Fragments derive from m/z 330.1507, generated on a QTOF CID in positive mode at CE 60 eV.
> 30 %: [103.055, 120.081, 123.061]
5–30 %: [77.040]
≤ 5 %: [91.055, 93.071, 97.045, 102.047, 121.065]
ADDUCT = [M+H]+
FORMULA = C19H20FNO3
SMILES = COC(=O)C(Cc1ccccc1)NC(=O)C(C)c1cccc(F)c1
